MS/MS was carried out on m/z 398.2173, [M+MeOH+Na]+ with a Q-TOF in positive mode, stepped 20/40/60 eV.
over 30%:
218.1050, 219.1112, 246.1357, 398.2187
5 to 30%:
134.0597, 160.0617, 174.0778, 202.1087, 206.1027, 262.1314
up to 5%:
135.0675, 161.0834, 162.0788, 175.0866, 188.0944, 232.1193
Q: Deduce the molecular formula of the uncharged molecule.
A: C18H25N5O2
Q: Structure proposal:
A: N#Cc1ccc(N2CCC(NC(=O)N3CCC(CO)CC3)CC2)nc1
